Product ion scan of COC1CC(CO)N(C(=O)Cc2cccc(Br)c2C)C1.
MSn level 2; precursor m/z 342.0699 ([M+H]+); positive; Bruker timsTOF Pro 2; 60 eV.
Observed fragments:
{77.0383: I = 9 [C6H5+]; 78.0467: I = 13 [C6H6+]; 80.0504: I = 8 [C5H6N+]; 82.0660: I = 21 [C5H8N+]; 100.0767: I = 9 [C5H10NO+]; 103.0546: I = 32 [C8H7+]; 104.0622: I = 42 [C8H8+]; 114.0913: I = 5 [C6H12NO+]; 132.1024: I = 3 [C6H14NO2+]; 182.9809: I = 100 [C8H8Br+]}
CCS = 168.3
